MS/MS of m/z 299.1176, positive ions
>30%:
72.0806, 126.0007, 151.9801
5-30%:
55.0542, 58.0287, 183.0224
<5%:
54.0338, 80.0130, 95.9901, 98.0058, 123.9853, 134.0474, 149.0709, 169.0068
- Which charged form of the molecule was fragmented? [M+H]+
- Possible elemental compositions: C10H12F2N8O (+0.4 ppm), C12H18N4O3S (+1.2 ppm), C9H16F2N4O5 (+4.9 ppm); 21 CHNOPSFCl formulas within 5 ppm
- From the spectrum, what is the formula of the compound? C12H18N4O3S
- Fragment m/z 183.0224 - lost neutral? C5H12N2O
- Groups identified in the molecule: amide; urea; thiophene
- Report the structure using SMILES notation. CNC(=O)c1ccsc1NC(=O)NC(C(N)=O)C(C)C
- Which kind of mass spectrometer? Orbitrap ID-X
- Energy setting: 60% (normalized)
